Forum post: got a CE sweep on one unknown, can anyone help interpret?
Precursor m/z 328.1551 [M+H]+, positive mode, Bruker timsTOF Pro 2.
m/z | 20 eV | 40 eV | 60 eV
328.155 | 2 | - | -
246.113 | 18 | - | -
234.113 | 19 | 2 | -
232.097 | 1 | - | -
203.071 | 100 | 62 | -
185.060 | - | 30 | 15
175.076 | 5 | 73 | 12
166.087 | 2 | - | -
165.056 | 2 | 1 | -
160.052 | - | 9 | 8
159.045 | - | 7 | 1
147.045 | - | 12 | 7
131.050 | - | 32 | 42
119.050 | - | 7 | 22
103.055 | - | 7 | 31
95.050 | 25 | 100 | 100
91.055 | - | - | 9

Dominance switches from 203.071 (C12H11O3+) to 95.050 (C6H7O+) across the collision energy range.
Annotate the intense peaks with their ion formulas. 246.113 C14H16NO3+, 234.113 C13H16NO3+, 203.071 C12H11O3+, 185.060 C12H9O2+, 175.076 C11H11O2+, 147.045 C9H7O2+, 131.050 C9H7O+, 119.050 C8H7O+
Formula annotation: C19H21NO4
SMILES: C1(C(=O)N(C)Cc2ccc(C)o2)CC1c1ccc2c(c1)OCCO2
